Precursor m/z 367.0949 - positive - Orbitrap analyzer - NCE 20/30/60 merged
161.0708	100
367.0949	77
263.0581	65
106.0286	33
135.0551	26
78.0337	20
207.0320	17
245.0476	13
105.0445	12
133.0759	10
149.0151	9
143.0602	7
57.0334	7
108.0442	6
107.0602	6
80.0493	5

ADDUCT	[M+H]+
FORMULA	C19H15ClN4O2
FRAGMENTS	161.0708 C9H9N2O+; 135.0551 C7H7N2O+; 106.0286 C6H4NO+
GROUPS	amide; benzene ring; pyridine; aryl chloride
SMILES	O=C(c1cccnc1)N1CC(n2nc(-c3ccc(Cl)cc3)ccc2=O)C1
